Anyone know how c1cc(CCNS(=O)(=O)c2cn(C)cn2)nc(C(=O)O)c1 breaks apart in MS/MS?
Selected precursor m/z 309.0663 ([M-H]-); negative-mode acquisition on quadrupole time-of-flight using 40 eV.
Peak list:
mz = 79.957,81.045,92.049,160.015,160.020,161.002,208.072
I(rel) = 9,29,100,17,58,32,19
ann = O3S-,C4H5N2-,C6H6N-,-,-,-,-
Collision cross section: 184.0
